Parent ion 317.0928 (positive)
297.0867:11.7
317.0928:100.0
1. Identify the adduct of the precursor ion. [M+H]+
2. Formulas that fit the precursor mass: C12H12N8OS (+0.1 ppm), C14H15F3N2OS (-0.6 ppm), C11H22ClFN2OS2 (+2.9 ppm); 34 CHNOPSFCl formulas within 5 ppm
3. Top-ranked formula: C14H15F3N2OS
4. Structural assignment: OCC1CCN(c2nc3c(C(F)(F)F)cccc3s2)CC1
5. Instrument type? Orbitrap ID-X
6. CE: NCE 20
